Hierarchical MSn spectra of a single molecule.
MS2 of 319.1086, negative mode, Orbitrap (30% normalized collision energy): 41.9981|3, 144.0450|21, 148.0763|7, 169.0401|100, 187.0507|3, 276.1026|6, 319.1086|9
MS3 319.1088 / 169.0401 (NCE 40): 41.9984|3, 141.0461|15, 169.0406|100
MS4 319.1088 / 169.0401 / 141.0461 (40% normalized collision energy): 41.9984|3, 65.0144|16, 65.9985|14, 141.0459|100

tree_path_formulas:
C19H15N2O3-, minus C9H10O2 gives C10H5N2O-, minus CO gives C9H5N2-
{"adduct": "[M-H]-", "formula": "C19H16N2O3", "smiles": "CC1Oc2ccccc2C1NC(=O)c1c[nH]c(=O)c2ccccc12"}
